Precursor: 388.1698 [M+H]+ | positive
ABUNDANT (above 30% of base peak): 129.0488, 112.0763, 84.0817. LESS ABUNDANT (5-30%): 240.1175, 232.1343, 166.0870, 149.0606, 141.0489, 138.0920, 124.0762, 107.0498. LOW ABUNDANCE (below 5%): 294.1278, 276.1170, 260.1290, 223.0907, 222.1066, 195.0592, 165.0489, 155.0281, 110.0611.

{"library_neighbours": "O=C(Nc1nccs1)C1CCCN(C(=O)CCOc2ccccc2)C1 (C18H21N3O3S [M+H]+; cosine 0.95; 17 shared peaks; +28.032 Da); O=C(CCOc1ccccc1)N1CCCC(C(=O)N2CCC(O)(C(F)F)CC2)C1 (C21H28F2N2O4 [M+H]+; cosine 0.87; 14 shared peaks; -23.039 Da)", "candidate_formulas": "C20H25N3O3S (+2.2 ppm), C16H24F2N5O2P (-2.7 ppm), C22H23F2NO3 (-5.4 ppm); 93 CHNOPSFCl formulas within 10 ppm", "formula": "C20H25N3O3S", "precursor_ion": "C20H26N3O3S+", "fragments": "129.0488 C5H9N2S+, 112.0763 C6H10NO+, 84.0817 C5H10N+", "smiles": "CCc1cnc(NC(=O)C2CCCN(C(=O)CCOc3ccccc3)C2)s1", "instrument": "Bruker timsTOF Pro 2", "collision_energy": "40 eV", "ccs": "179.7"}
